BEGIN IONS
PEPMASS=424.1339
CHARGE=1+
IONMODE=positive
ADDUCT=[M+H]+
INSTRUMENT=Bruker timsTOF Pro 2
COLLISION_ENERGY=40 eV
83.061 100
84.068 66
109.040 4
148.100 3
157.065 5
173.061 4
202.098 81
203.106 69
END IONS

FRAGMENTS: 202.098 C11H12N3O+, 157.065 C11H9O+, 109.040 C5H5N2O+, 84.068 C4H8N2+, 83.061 C4H7N2+
FORMULA: C22H21N3O4S
RDBE: 14
SMILES: COc1ccc(S(=O)(=O)Nc2c(C)n(C)n(-c3ccccc3)c2=O)c2ccccc12
